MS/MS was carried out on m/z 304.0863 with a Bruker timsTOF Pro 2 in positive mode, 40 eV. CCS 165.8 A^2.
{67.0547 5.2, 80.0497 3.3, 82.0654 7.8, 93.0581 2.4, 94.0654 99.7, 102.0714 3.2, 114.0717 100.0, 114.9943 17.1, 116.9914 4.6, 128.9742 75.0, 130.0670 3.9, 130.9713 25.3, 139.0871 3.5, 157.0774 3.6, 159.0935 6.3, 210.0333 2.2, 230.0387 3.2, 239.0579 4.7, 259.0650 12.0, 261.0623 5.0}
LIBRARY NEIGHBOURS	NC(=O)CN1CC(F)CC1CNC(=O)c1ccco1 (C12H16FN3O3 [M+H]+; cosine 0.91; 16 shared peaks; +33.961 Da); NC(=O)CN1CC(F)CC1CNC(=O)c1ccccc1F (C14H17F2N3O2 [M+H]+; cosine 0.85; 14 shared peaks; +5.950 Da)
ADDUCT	[M+H]+
CANDIDATE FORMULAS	C13H19ClNO3P (-0.3 ppm), C12H15ClFN3O3 (+1.4 ppm), C13H10FN5O3 (+7.4 ppm); 48 CHNOPSFCl formulas within 10 ppm
FORMULA	C12H15ClFN3O3
GROUPS	amide, tertiary amine, pyrrolidine, furan, aryl chloride
SMILES	C(C(N)=O)N1CC(F)CC1CNC(=O)c1ccc(Cl)o1
